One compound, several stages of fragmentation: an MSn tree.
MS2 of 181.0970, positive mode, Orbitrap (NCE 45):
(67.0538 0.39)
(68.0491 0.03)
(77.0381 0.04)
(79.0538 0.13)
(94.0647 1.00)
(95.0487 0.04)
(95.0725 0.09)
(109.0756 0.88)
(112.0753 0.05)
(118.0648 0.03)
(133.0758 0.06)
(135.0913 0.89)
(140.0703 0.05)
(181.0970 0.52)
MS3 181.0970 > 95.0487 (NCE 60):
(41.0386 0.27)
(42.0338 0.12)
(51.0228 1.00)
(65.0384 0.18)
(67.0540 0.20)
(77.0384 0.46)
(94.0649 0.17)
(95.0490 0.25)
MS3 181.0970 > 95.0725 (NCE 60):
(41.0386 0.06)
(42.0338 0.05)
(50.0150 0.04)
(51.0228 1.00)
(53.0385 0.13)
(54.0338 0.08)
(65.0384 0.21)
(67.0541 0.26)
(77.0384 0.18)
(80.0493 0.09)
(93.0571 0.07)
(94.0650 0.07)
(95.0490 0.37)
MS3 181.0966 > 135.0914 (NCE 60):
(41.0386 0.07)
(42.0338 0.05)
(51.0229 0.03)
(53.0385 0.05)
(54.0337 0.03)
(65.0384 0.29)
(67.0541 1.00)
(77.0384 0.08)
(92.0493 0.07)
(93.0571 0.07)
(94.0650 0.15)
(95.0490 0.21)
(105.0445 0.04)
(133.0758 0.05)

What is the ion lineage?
C9H13N2O2+ -(CH2O2)-> C8H11N2+
Which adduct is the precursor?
[M+H]+
Empirical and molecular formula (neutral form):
C9H12N2O2
Molecular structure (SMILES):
Cc1nc2c([nH]1)CC(C(=O)O)CC2
